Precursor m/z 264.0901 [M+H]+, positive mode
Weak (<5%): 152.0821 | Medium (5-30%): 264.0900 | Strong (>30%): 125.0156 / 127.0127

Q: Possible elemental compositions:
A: C6H13F4N5S (+0.2 ppm), C13H14ClN3O (+1.1 ppm), C11H10FN5O2 (+3.7 ppm), C7H15F2NO7 (+4.4 ppm), C14H9N5O (+8.0 ppm); 23 CHNOPSFCl formulas within 10 ppm
Q: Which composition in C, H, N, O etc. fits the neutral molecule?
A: C13H14ClN3O
Q: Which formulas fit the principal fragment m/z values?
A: 152.0821 C7H10N3O+; 125.0156 C7H6Cl+
Q: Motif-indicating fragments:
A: 125.0156 = chlorobenzyl
Q: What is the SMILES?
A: CCC(=O)Nc1cnn(Cc2ccc(Cl)cc2)c1
Q: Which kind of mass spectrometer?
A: Bruker timsTOF Pro 2
Q: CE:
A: 20 eV
Q: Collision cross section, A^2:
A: 164.7
